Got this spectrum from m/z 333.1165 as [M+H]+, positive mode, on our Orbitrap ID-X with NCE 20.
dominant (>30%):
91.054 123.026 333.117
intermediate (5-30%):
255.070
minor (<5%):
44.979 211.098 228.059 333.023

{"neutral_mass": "332.1096", "candidate_formulas": "C9H14F2N10S (+0.2 ppm), C19H16N4S (-1.0 ppm), C14H19F2N2O3P (-2.7 ppm); 38 CHNOPSFCl formulas within 5 ppm", "formula": "C19H16N4S", "fragments": "255.070 C13H11N4S+, 91.054 C7H7+", "neutral_losses": "C6H6 (benzene) to 255.070", "diagnostic_ions": "91.054 = benzyl/tropylium", "smiles": "Cn1nc(-c2ccccc2)c2c(=S)n(Cc3ccccc3)ncc21"}
